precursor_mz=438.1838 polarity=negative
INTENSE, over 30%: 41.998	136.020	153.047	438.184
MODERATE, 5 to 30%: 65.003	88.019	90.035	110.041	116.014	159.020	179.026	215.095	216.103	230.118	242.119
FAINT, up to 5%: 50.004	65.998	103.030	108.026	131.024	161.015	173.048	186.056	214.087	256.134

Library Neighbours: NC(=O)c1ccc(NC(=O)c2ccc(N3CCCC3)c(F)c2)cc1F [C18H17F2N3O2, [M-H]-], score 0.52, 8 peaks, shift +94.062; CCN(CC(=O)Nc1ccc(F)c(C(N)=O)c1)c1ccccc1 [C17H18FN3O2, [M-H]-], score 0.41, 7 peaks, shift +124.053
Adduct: [M-H]-
Formula: C24H26FN3O4
Diagnostic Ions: 41.998 = cyanate
Smiles: CC1c2cc3c(cc2C2(CCCC2)CN1C(=O)Nc1ccc(F)c(C(N)=O)c1)OCCO3
Instrument: Orbitrap ID-X, MSn scans merged into one pseudo-MS2
Collision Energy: stepped or merged NCE 20/40/45/60
